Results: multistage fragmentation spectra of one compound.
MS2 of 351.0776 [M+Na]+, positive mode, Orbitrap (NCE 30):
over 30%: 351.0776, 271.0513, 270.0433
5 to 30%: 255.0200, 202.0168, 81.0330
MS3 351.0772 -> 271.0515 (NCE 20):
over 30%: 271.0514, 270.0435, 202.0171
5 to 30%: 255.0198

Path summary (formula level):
C17H16N2NaO3S+ -(C5H4O)-> C12H12N2NaO2S+
FORMULA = C17H16N2O3S
SMILES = COc1cccc2sc(N(Cc3ccco3)C(=O)C3CC3)nc12
